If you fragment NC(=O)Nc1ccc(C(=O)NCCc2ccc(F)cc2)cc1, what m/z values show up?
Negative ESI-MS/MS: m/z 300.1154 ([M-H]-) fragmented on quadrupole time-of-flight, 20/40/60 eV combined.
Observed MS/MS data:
# m/z	Relative intensity
92.051	59.8
117.047	8.4
135.057	17.6
147.057	4.3
257.110	100.0
300.116	8.6
CCS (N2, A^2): 178.5
